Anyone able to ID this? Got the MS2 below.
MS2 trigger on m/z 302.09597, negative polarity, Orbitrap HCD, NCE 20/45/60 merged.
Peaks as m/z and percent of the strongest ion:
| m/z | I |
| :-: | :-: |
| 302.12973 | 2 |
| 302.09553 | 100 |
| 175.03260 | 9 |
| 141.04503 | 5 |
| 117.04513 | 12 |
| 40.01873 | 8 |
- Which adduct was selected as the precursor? [M-H]-
- What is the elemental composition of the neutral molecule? C15H17N3O2S
- Which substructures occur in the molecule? amide, aniline nitrogen, benzene ring, thiazole
- Top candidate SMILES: O=C(NCC1CCCO1)c1csc(Nc2ccccc2)n1
